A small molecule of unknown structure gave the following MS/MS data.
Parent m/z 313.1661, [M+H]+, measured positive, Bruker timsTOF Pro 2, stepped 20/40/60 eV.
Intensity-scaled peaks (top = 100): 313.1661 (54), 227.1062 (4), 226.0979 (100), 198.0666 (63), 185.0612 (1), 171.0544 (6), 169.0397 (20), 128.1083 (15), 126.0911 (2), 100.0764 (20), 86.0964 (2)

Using [M+H]+, the arithmetic 313.1661 - 1.0073 gives 312.1588 Da for M.
How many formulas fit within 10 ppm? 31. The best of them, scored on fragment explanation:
C8H22FN8O2P +0.3 ppm, 97%
C9H22ClFN8O -0.3 ppm, 97%
C17H20N4O2 +0.6 ppm, 100%
C9H24N6O4S +2.7 ppm, 99%
Given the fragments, C17H20N4O2 is the most plausible formula (+0.6 ppm; RDBE 10).
Peak-by-peak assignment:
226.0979 C13H12N3O+, loss of morpholine (C4H9NO)
198.0666 C11H8N3O+, loss of C6H13NO
169.0397 C10H5N2O+, loss of C7H16N2O
128.1083 C7H14NO+, loss of C10H7N3O
100.0764 C5H10NO+, loss of C12H11N3O; methylene-morpholinium
Pieces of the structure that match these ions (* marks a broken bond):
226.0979 *CCCNc1ncnc2c1oc1ccccc12
198.0666 *CNc1ncnc2c1oc1ccccc12
169.0397 *c1ncnc2c1oc1ccccc12
128.1083 *CCCN1CCOCC1
Taken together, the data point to N1(CCCNc2ncnc3c2oc2ccccc23)CCOCC1 (C17H20N4O2).
